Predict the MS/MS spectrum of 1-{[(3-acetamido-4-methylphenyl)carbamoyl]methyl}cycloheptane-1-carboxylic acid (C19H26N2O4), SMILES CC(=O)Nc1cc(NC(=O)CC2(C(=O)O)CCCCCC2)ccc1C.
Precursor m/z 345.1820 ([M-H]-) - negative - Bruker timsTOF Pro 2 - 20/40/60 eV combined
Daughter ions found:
strong (>30%): 121.0772 [C7H9N2-] 163.0875 [C9H11N2O-] 181.0871 [C10H13O3-] 327.1728 [C19H23N2O3-] 345.1824 [C19H25N2O4-]
medium (5-30%): 301.1934 [C18H25N2O2-]
